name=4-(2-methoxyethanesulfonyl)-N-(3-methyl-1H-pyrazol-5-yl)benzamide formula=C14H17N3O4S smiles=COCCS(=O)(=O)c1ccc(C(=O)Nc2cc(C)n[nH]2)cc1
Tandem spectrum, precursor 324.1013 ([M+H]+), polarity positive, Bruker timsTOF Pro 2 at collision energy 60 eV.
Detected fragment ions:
# +++ (>30%)
183.080
# ++ (5-30%)
76.031 77.039 104.026 105.033 115.042 121.029
Collision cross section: 183.7
